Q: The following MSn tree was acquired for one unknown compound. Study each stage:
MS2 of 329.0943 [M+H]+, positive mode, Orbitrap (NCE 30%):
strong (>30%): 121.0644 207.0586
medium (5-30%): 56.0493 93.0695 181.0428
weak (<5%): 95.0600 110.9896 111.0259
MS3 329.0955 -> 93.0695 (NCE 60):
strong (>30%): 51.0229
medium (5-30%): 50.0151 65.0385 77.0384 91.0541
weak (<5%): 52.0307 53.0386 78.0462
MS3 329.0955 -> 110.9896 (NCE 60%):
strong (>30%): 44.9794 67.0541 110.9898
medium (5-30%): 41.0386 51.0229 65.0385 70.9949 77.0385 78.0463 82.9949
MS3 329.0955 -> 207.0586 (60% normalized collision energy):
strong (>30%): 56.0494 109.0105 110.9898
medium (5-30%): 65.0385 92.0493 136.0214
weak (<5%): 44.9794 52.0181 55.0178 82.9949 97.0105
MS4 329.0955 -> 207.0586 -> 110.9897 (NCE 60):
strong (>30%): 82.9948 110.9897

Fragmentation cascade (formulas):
C17H17N2O3S+ -(C10H8N2O3S)-> C7H9+
C17H17N2O3S+ -(C7H6O2)-> C10H11N2OS+
Question: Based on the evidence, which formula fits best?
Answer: C17H16N2O3S
Question: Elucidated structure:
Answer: CC(Oc1ccccc1)C(=O)NCc1cc(-c2cccs2)on1
